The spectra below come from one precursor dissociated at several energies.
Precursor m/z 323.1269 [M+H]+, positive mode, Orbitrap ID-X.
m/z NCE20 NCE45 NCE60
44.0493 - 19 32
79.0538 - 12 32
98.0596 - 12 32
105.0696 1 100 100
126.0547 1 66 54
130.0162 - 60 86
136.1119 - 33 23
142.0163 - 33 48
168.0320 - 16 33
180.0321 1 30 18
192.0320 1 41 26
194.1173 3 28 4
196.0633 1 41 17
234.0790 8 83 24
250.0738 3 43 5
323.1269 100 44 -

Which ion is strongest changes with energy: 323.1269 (C15H20ClN4O2+) at the low end, 105.0696 (C8H9+) at the high end.
Q: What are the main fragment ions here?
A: 250.0738 C12H13ClN3O+; 234.0790 C12H13ClN3+; 196.0633 C9H11ClN3+; 194.1173 C11H16NO2+; 192.0320 C9H7ClN3+; 180.0321 C8H7ClN3+; 168.0320 C7H7ClN3+; 142.0163 C5H5ClN3+
Q: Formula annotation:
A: C15H19ClN4O2
Q: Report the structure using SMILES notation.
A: CN1CC2(CC3CCC(C2)N3c2ncc(Cl)cn2)OCC1=O
